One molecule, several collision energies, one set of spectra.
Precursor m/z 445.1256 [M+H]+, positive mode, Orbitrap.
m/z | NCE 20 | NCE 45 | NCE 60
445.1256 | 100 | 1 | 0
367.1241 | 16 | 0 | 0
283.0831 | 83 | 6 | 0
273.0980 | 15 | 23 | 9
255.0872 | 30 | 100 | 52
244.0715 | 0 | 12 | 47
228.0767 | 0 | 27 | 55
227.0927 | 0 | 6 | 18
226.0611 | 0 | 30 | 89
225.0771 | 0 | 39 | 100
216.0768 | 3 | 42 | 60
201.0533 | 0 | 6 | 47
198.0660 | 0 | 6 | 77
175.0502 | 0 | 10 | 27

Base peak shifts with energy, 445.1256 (C22H17N6O5+) first, then 225.0771 (C12H9N4O+) at the top of the ramp.
1. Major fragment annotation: 255.0872 C13H11N4O2+, 227.0927 C12H11N4O+, 226.0611 C12H8N3O2+, 225.0771 C12H9N4O+, 175.0502 C9H7N2O2+
2. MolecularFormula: C22H16N6O5
3. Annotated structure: COc1ccc(-n2ncc3c(=O)n(Cc4nc(-c5ccc6c(c5)OCO6)no4)cnc32)cc1
